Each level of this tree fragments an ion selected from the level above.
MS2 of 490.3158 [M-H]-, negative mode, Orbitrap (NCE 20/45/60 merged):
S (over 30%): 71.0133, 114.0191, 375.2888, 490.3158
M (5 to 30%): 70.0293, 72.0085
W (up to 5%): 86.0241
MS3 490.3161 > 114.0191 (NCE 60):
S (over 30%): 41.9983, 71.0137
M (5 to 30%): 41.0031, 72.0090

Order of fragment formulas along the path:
C28H44NO6- -(C24H40O3)-> C4H4NO3-
{"formula": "C28H45NO6", "smiles": "C12(C)CCC3C(CCC4CC(OC(=O)C(N)CC(=O)O)CCC43C)C1CCC2C(C)CCC(=O)O", "name": "alpha-2,3-sialyltransferase-IN-1"}
